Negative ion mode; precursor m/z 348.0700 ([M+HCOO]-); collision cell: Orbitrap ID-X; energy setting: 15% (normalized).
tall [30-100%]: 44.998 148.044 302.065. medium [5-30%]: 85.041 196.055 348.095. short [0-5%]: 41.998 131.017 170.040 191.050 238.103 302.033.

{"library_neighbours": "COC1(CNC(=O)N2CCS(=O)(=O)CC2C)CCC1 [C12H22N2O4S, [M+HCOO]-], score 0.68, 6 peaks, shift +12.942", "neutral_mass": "303.0711", "candidate_formulas": "C8H18FN3O4S2 (-1.6 ppm), C11H17N3O3S2 (+2.2 ppm), C9H22NO4PS2 (-3.3 ppm), C14H8F3N5 (-4.6 ppm), C9H14N5O5P (-4.8 ppm); 27 CHNOPSFCl formulas within 5 ppm", "formula": "C11H17N3O3S2", "fragments": "302.065 C11H16N3O3S2-, 196.055 C8H10N3OS-, 148.044 C5H10NO2S-, 131.017 C5H7O2S-, 85.041 C3H5N2O-", "smiles": "CC1CS(=O)(=O)CCN1C(=O)NCCc1nccs1"}
